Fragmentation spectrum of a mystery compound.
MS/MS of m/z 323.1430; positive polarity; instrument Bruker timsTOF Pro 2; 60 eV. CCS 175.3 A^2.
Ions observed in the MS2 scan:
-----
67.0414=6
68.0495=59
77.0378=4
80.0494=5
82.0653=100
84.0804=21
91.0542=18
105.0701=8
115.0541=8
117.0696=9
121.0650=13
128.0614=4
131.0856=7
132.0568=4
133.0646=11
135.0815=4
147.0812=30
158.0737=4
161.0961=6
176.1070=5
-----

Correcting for [M+H]+, the parent compound comes out at 323.1430 - 1.0073 = 322.1357 Da.
Of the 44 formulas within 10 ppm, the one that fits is C16H22N2O3S (+1.9 ppm, RDBE 7).
Product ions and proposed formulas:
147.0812 C10H11O+, loss of C6H12N2O2S
133.0646 C9H9O+, loss of C7H14N2O2S
121.0650 C8H9O+, loss of C8H14N2O2S
91.0542 C7H7+, loss of C9H16N2O3S; benzyl/tropylium
84.0804 C5H10N+, loss of C11H13NO3S; tetrahydropyridinium (piperidine type)
82.0653 C5H8N+, loss of C11H15NO3S
68.0495 C4H6N+, loss of C12H17NO3S
The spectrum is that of 4-{[4-(4-methoxyphenyl)piperidin-1-yl]sulfonyl}butanenitrile, C16H22N2O3S, SMILES COc1ccc(C2CCN(S(=O)(=O)CCCC#N)CC2)cc1.
